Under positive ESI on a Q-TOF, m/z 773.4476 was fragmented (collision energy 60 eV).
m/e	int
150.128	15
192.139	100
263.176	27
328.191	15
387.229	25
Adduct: [2M+H]+
Formula: C22H30N2O4
Fragments: 387.229 C22H31N2O4+, 328.191 C20H26NO3+, 263.176 C15H23N2O2+, 192.139 C12H18NO+, 150.128 C10H16N+
Smiles: COc1ccc(OCCNC(=O)C23CC4CC(CC(NC(C)=O)(C4)C2)C3)cc1
